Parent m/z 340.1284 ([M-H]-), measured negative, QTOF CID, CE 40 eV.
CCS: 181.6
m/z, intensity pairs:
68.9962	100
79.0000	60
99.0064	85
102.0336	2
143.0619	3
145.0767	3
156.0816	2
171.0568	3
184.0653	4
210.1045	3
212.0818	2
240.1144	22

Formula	C16H18F3N3O2
Smiles	Cc1nn(-c2ccccc2)c(C)c1NC(=O)CCOCC(F)(F)F
